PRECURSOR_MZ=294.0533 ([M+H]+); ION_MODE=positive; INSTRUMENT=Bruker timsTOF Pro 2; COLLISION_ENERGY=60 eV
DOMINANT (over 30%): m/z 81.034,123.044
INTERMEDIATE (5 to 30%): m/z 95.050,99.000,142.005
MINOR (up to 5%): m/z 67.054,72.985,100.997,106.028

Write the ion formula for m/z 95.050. C6H7O+. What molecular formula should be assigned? C14H12ClNO4. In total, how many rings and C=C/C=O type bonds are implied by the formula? 9. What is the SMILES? Cc1cc(C(=O)Nc2ccc(C(=O)O)c(Cl)c2)c(C)o1. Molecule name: 2-chloro-4-(2,5-dimethylfuran-3-amido)benzoic acid.
